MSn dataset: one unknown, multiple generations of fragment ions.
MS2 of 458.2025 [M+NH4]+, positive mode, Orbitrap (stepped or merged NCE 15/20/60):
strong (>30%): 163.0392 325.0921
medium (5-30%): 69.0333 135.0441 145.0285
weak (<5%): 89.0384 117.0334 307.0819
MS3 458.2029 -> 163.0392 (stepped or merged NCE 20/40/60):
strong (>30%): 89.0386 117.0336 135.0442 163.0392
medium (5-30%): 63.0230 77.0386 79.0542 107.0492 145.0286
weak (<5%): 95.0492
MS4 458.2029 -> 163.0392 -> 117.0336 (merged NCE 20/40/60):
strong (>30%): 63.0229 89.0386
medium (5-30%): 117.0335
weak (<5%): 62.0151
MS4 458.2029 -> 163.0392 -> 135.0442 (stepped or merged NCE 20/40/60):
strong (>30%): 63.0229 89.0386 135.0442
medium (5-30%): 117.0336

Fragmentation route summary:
C21H32NO10+ -(C12H25NO7)-> C9H7O3+ -(CH2O2)-> C8H5O+
C21H32NO10+ -(C12H25NO7)-> C9H7O3+ -(CO)-> C8H7O2+
Formula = C21H28O10
Class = Phenylpropanoids and polyketides > Cinnamic acids and derivatives > Hydroxycinnamic acids and derivatives
Np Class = Shikimates and Phenylpropanoids > Phenylpropanoids (C6-C3)
Smiles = O=C(C=Cc1ccc(O)c(O)c1)OC1C(OC2CCCCC2O)OC(CO)C(O)C1O
Name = Grandidentoside
